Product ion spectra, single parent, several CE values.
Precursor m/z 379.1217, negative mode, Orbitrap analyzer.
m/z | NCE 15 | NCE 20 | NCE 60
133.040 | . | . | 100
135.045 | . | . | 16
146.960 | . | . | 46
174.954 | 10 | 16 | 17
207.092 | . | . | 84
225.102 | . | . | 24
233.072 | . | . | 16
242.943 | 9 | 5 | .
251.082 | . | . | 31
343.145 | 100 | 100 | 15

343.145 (C22H19N2O2-) is most intense at low collision energy but is overtaken by 133.040 (C7H5N2O-) at high collision energy.
How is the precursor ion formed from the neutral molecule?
[M+Cl]-
Deduce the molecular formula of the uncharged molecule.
C22H20N2O2
Enter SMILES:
Cc1ccccc1C(=O)Nc1ccccc1NC(=O)c1ccccc1C
